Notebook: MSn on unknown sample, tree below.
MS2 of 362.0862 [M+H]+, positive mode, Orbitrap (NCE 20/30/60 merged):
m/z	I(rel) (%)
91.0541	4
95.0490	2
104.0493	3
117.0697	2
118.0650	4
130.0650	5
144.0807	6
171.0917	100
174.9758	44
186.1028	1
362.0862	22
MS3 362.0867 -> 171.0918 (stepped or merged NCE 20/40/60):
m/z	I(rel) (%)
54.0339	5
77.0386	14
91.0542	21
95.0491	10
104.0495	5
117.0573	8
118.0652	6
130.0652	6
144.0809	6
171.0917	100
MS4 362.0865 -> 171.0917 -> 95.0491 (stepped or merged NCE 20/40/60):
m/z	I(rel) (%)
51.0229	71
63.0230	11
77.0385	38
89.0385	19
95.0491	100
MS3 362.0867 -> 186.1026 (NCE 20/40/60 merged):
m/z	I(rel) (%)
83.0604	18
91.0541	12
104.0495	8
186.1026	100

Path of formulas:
C18H15ClF2N3O+ -(C7H4ClF2NO)-> C11H11N2+
C18H15ClF2N3O+ -(C7H3ClF2O)-> C11H12N3+
FORMULA: C18H14ClF2N3O
SMILES: N(CCc1ccn(-c2ccccc2)n1)C(=O)c1cc(F)c(F)cc1Cl
